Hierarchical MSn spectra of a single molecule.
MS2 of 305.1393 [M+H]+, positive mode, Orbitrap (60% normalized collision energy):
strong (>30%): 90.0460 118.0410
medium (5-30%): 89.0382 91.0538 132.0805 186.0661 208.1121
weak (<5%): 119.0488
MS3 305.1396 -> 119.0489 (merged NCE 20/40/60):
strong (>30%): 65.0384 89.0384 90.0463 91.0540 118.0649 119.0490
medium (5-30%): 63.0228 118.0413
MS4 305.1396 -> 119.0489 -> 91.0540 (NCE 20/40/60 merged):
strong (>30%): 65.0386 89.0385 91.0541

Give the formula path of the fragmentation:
C18H17N4O+ -(C10H10N4)-> C8H7O+ -(CO)-> C7H7+
{"formula": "C18H16N4O", "smiles": "O=C(c1ccc(Cn2cncn2)cc1)N1CCc2ccccc21", "name": "1-{4-[(1H-1,2,4-TRIAZOL-1-YL)METHYL]BENZOYL}-2,3-DIHYDRO-1H-INDOLE"}
